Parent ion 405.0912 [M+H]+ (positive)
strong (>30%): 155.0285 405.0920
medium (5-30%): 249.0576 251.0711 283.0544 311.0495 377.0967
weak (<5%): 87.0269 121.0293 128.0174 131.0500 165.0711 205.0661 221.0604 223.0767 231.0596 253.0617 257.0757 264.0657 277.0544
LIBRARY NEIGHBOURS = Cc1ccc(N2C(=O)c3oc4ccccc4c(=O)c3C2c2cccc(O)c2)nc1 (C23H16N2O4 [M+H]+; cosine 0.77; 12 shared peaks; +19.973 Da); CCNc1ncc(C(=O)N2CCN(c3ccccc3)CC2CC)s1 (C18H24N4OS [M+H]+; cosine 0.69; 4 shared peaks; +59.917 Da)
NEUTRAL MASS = 404.0831
FORMULA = C22H16N2O4S
RDBE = 16
SMILES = Cc1nc(N2C(=O)c3oc4ccccc4c(=O)c3C2c2cccc(O)c2)sc1C
INSTRUMENT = Bruker timsTOF Pro 2
COLLISION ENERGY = stepped 20/40/60 eV
CCS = 194.3
